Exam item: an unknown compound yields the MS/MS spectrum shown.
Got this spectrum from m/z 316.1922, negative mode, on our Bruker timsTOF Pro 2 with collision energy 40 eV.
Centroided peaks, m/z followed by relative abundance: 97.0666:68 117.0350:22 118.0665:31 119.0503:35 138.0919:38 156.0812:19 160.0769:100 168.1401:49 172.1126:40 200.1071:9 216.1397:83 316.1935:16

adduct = [M-H]-
formula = C19H27NO3
name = 5-(4,4-dimethyl-2-phenylpyrrolidin-1-yl)-3,3-dimethyl-5-oxopentanoic acid
smiles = CC(C)(CC(=O)O)CC(=O)N1CC(C)(C)CC1c1ccccc1
